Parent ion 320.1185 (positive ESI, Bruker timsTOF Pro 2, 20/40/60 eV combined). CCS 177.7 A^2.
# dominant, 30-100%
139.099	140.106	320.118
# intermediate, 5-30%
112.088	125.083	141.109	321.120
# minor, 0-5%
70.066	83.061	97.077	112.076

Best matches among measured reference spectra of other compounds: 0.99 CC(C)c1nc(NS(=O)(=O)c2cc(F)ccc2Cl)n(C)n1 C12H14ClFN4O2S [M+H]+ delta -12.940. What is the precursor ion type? [M+H]+. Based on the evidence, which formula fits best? C14H17N5O2S. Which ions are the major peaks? 139.099 C6H11N4+, 125.083 C5H9N4+, 112.088 C5H10N3+. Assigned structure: Cc1cc(C#N)ccc1S(=O)(=O)Nc1nc(C(C)C)nn1C.
